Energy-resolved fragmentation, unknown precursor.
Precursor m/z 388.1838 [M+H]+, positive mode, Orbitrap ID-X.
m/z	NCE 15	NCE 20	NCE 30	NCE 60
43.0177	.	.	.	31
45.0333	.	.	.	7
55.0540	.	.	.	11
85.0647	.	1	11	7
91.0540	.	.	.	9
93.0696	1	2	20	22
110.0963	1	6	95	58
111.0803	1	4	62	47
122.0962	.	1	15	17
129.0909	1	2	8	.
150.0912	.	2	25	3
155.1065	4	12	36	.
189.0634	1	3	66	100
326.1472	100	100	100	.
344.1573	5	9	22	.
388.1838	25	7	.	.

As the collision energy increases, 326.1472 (C16H19F3N3O+) gives way to 189.0634 (C8H8F3N2+) as the dominant ion.
fragments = 344.1573 C16H21F3N3O2+; 326.1472 C16H19F3N3O+; 189.0634 C8H8F3N2+; 155.1065 C9H15O2+; 150.0912 C9H12NO+; 122.0962 C8H12N+; 111.0803 C7H11O+; 110.0963 C7H12N+
formula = C18H24F3N3O3
smiles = C1(C2(C)OCCO2)CCCN(C(=O)Cn2nc(C(F)(F)F)c3c2CCC3)C1
